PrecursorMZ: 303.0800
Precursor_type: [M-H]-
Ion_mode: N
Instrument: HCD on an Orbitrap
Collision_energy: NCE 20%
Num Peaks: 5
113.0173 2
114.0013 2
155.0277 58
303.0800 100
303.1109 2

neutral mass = 304.0882
candidate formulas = C12H14F2N2O5 (+0.7 ppm), C18H12F4 (-0.8 ppm), C15H16N2O3S (-2.9 ppm); 29 CHNOPSFCl formulas within 5 ppm
formula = C15H16N2O3S
precursor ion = C15H15N2O3S-
smiles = COc1ccc(CC(=O)Nc2nc(C)c(C(C)=O)s2)cc1
